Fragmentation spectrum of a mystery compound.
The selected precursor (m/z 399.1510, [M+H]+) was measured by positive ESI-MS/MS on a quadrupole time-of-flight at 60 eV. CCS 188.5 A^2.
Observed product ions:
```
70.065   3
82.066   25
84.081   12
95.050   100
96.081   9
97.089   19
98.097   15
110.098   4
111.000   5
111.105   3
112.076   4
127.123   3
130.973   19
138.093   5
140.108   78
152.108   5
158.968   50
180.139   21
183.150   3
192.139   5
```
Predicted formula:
C19H27ClN2O3S
SMILES:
CNCC1CCCN(C(=O)C2(S(=O)(=O)c3ccc(Cl)cc3)CCCC2)C1
What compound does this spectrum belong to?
({1-[1-(4-chlorobenzenesulfonyl)cyclopentanecarbonyl]piperidin-3-yl}methyl)(methyl)amine
